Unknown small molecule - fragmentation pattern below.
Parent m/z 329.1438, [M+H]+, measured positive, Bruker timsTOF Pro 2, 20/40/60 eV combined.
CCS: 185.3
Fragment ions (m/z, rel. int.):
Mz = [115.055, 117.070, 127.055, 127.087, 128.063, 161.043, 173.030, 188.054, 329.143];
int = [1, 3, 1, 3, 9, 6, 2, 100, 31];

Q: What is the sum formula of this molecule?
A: C17H20N4OS
Q: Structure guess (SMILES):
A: N1(C2CN(Cc3ccc(-c4scnc4C)cc3)C2)CCNC1=O
